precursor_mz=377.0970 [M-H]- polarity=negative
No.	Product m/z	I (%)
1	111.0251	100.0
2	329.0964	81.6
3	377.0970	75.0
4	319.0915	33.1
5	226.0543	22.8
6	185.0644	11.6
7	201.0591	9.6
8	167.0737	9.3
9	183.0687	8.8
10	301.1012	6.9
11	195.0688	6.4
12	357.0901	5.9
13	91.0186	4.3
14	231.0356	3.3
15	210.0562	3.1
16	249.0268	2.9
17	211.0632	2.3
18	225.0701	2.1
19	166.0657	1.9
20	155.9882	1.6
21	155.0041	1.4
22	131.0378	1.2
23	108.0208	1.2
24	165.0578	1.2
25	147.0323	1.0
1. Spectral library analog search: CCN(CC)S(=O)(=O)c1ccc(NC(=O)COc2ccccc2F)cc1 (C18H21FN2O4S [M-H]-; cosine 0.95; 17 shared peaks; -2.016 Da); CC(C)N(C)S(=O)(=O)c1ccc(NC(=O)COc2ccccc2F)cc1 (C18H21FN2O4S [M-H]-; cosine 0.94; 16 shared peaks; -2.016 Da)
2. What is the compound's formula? C18H19FN2O4S
3. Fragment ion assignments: 357.0901 C18H17N2O4S-; 329.0964 C17H17N2O3S-; 319.0915 C16H16FN2O2S-; 301.1012 C16H17N2O2S-; 111.0251 C6H4FO-
4. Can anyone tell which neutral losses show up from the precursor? FH (hydrogen fluoride) to 357.0901
5. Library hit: 2-(2-fluorophenoxy)-N-[4-(pyrrolidine-1-sulfonyl)phenyl]acetamide
6. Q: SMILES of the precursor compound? O=C(COc1ccccc1F)Nc1ccc(S(=O)(=O)N2CCCC2)cc1
7. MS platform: Bruker timsTOF Pro 2
8. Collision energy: 20/40/60 eV combined
9. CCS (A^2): 192.1
